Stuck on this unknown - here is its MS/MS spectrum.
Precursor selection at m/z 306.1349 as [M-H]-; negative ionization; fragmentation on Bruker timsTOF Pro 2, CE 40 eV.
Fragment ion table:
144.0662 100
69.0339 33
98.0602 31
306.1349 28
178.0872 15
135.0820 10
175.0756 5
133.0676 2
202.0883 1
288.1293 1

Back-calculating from [M-H]-, 306.1349 + 1.0073 yields a neutral mass of 307.1422 Da.
formula_candidates=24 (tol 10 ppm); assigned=C16H21NO5; error=+0.7 ppm; rdbe=7
Consistent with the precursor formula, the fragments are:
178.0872 C10H12NO2-, loss of C6H8O3
144.0662 C6H10NO3-, loss of C10H10O2
135.0820 C9H11O-, loss of C7H9NO4
98.0602 C5H8NO-, loss of C11H12O4
69.0339 C4H5O-, loss of C12H15NO4
Substructure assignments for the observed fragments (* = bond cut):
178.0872 *N(*)C(=O)C(C)c1cccc(OC)c1
144.0662 *N1CCC(O)(C(=O)O)CC1
135.0820 *C(C)c1cccc(OC)c1
98.0602 *N1CCC(*)(O)CC1
What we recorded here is 4-hydroxy-1-[2-(3-methoxyphenyl)propanoyl]piperidine-4-carboxylic acid, with formula C16H21NO5 and SMILES COc1cccc(C(C)C(=O)N2CCC(O)(C(=O)O)CC2)c1.
